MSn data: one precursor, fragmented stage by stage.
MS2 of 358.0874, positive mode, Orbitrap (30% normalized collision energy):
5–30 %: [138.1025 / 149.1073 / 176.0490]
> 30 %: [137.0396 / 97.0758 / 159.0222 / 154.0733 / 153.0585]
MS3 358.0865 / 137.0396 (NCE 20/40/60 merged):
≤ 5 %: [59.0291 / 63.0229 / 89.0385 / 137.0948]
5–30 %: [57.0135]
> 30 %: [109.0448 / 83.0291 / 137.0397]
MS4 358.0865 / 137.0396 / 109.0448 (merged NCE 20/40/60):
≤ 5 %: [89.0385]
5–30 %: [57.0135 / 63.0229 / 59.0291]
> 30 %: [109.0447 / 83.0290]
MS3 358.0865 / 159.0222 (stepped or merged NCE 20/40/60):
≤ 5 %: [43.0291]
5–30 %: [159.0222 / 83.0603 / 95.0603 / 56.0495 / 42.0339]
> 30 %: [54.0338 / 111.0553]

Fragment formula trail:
C14H17FN3O5S+, minus C6H11N3O4S gives C8H6FO+, minus CO gives C7H6F+
C14H17FN3O5S+, minus C9H10FNO3 gives C5H7N2O2S+
1. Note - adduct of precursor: [M+H]+
2. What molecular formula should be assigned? C14H16FN3O5S
3. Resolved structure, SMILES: Cc1cnn(C)c1S(=O)(=O)NCC(Oc1ccc(F)cc1)C(=O)O
